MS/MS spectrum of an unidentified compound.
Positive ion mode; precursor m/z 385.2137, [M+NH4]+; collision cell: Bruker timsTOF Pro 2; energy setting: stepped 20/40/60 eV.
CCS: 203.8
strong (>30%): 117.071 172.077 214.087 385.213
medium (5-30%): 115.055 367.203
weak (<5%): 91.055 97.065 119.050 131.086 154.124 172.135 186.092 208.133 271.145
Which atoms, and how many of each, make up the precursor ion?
C20H26FN6O+
Peak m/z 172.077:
C11H10NO+
Fingerprint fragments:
91.055 = benzyl/tropylium
Which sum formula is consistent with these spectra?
C20H22FN5O
Sum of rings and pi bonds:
12
Molecular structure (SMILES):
Cc1nc2ccc(NC(=O)C3CCCCN3Cc3ccc(F)cc3)cn2n1
